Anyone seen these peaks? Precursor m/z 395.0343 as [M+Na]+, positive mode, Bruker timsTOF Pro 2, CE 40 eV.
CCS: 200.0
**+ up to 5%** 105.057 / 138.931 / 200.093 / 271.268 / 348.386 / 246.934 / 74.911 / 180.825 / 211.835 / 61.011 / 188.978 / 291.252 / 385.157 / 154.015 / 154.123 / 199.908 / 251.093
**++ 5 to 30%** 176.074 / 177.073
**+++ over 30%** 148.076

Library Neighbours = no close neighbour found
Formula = C17H13ClN4O2S
Precursor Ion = C17H13ClN4NaO2S+
Fragments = 148.076 C9H10NO+; 105.057 C7H7N+
Groups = amide, benzene ring, thiazole, pyrimidine, aryl chloride
Smiles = CC1CN(C(=O)c2cnc(-c3ncccn3)s2)c2cccc(Cl)c2O1
Name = 8-chloro-2-methyl-4-[2-(pyrimidin-2-yl)-1,3-thiazole-5-carbonyl]-3,4-dihydro-2H-1,4-benzoxazine
